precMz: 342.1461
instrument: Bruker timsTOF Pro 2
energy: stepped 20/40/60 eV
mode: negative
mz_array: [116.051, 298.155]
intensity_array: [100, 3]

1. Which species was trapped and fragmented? [M-H]-
2. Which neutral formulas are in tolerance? C18H21N3O4 (+0.5 ppm), C15H25ClF3NO2 (+2.3 ppm), C9H20F3N9S (+5.6 ppm), C11H26FN5O2S2 (+6.4 ppm), C13H27FNO6P (-7.7 ppm); 51 CHNOPSFCl formulas within 10 ppm
3. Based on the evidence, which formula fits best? C18H21N3O4
4. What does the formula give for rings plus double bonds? 10
5. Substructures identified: carboxylic acid, amide, benzene ring, morpholine, pyrazole
6. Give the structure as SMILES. c1(C(=O)N2CCOC(CCC)C2)cc(C(=O)O)n(-c2ccccc2)n1
7. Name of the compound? 1-phenyl-3-(2-propylmorpholine-4-carbonyl)-1H-pyrazole-5-carboxylic acid
